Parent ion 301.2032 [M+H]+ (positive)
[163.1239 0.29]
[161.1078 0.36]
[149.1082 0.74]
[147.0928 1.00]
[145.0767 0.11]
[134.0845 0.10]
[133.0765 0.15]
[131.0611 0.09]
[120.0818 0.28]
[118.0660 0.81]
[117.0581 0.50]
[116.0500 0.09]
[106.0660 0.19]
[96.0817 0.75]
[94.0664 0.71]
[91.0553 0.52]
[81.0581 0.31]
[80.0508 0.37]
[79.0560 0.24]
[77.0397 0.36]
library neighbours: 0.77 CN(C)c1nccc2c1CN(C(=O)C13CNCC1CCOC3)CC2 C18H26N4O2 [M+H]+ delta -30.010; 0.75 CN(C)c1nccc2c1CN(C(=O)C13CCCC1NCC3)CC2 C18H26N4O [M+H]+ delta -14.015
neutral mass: 300.1950
formula: C17H24N4O
groups: amide; secondary amine; pyridine; pyrrolidine
smiles: C1c2c(ccnc2N(C)C)CCN1C(=O)C12CCC1CNC2
instrument: Bruker timsTOF Pro 2
collision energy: 60 eV
ccs: 174.3
